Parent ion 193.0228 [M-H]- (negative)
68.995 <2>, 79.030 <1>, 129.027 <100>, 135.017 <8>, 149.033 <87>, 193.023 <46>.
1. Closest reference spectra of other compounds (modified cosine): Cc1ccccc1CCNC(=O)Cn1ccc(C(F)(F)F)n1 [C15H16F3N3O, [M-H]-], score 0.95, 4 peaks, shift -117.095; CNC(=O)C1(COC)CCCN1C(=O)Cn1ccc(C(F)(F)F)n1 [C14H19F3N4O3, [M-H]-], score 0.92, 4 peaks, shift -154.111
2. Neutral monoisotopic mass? 194.0303
3. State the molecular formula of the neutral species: C6H5F3N2O2
4. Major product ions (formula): 149.033 C5H4F3N2-, 135.017 C4H2F3N2-, 129.027 C5H3F2N2-
5. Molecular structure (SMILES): FC(F)(F)c1ccn(CC(=O)O)n1
6. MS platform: Orbitrap ID-X
7. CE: 15% (normalized)
